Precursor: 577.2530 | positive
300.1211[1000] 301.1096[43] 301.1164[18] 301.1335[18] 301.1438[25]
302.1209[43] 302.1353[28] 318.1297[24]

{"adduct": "[2M+Na]+", "formula": "C15H19NO4", "instrument": "Bruker timsTOF Pro 2", "collision_energy": "40 eV", "ccs": "237.8"}
